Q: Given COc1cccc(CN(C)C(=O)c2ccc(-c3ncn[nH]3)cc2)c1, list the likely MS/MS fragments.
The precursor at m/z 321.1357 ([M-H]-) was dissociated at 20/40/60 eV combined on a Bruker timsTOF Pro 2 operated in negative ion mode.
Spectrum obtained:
# big peaks
321.1356 [C18H17N4O2-],143.0487
# mid-size peaks
199.0624 [C10H7N4O-],158.0723,215.0931 [C11H11N4O-],115.0299
# small peaks
305.1041 [C17H13N4O2-],306.1113 [C17H14N4O2-]
